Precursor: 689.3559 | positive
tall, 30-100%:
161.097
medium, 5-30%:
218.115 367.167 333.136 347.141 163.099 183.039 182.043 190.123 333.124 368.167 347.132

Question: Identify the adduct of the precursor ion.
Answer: [2M+H]+
Question: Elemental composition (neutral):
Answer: C19H24N2O4
Question: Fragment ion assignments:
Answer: 183.039 C7H7N2O4+; 182.043 C8H8NO4+; 161.097 C11H13O+
Question: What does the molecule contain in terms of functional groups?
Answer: ester; amide; methoxy; benzene ring; alkyne
Question: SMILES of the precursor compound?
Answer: C#CCC(NC(=O)CNC(=O)c1ccc(C(C)(C)C)cc1)C(=O)OC
Question: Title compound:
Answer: methyl 2-{2-[(4-tert-butylphenyl)formamido]acetamido}pent-4-ynoate
Question: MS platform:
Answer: Bruker timsTOF Pro 2
Question: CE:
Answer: 60 eV
Question: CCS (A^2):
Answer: 261.8
